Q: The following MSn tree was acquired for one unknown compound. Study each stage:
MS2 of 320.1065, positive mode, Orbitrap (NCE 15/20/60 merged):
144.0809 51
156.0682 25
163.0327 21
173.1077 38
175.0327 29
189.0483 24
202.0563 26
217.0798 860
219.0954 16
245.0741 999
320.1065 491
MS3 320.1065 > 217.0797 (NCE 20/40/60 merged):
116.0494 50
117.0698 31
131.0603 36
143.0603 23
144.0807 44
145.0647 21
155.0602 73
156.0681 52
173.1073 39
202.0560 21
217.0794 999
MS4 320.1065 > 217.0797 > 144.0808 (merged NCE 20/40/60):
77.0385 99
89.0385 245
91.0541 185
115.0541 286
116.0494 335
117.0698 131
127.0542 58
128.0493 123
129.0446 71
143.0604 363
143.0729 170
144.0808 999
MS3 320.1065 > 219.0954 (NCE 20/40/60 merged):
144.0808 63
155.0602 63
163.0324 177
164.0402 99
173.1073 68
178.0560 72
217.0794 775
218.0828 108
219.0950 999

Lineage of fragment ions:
C15H18N3O3S+ -(C3H5NO3)-> C12H13N2S+ -(C2H3NS)-> C10H10N+
C15H18N3O3S+ -(C3H3NO3)-> C12H15N2S+
ADDUCT	[M+H]+
FORMULA	C15H17N3O3S
SMILES	N#Cc1cc2c(nc1SCC(=O)NCC(=O)O)CCCCC2
